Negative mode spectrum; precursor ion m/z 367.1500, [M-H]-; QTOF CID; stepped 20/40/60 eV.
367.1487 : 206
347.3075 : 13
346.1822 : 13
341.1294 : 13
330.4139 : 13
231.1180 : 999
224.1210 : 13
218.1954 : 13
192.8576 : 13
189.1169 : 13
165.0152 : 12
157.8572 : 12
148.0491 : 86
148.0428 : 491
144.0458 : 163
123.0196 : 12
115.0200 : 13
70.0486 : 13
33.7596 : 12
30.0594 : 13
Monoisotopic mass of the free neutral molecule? 368.1570. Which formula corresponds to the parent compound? C18H25FN2O3S. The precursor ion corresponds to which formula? C18H24FN2O3S-. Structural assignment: O=S(=O)(NC1CCCC1)C1CCCN(C(=O)Cc2ccc(F)cc2)C1.
